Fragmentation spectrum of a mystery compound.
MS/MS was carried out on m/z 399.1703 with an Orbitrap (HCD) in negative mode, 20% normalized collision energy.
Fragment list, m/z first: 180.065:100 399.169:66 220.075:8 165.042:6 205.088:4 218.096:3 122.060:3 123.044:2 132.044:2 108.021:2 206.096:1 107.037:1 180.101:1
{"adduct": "[M-H]-", "formula": "C25H24N2O3", "smiles": "COc1ccc(OCC(=O)NCC(c2ccccc2)c2c[nH]c3ccccc23)cc1"}
